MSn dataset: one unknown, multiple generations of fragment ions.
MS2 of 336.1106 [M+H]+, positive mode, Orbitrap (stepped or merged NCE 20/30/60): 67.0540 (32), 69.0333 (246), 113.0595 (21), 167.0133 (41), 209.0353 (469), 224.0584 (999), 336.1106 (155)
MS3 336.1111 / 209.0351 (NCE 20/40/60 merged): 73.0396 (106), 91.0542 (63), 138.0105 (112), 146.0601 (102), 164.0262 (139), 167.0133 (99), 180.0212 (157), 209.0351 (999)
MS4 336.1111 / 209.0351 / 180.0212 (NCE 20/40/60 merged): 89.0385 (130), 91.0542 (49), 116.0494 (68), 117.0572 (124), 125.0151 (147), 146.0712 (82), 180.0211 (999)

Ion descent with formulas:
C16H19ClN3O3+, minus C4H14ClNO gives C12H5N2O2+, minus HN2 gives C12H4O2+
1. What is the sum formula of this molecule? C16H18ClN3O3
2. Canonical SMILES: COc1ccc(Cl)cc1-c1cc(NC(=O)CC2CCOC2)n[nH]1
